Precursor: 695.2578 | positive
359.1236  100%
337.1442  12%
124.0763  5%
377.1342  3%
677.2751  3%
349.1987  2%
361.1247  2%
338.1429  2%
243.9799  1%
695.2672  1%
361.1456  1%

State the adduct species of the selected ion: [2M+Na]+. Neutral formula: C17H16N6O2. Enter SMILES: CC(C)c1cnc(Cn2cnc3c(nnn3-c3ccccc3)c2=O)o1. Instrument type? Bruker timsTOF Pro 2. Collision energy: 20/40/60 eV combined. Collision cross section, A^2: 242.4.
